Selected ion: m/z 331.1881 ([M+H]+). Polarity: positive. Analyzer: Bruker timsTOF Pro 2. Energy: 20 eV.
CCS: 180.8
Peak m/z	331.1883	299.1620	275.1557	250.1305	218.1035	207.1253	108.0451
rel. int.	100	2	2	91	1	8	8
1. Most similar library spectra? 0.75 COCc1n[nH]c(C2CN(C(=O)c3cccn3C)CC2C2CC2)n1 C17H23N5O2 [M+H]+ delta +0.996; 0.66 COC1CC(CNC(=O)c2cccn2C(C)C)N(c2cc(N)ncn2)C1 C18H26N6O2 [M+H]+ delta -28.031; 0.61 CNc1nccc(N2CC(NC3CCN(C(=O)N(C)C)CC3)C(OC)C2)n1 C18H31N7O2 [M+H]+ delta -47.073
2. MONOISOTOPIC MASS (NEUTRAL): 330.1804
3. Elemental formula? C16H22N6O2
4. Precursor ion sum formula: C16H23N6O2+
5. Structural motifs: amide; methoxy; pyrrolidine; pyrimidine
6. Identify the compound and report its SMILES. COC1CC(CNC(=O)c2cccn2C)N(c2cc(N)ncn2)C1
7. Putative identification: N-{[(2R,4R)-1-(6-aminopyrimidin-4-yl)-4-methoxypyrrolidin-2-yl]methyl}-1-methyl-1H-pyrrole-2-carboxamide
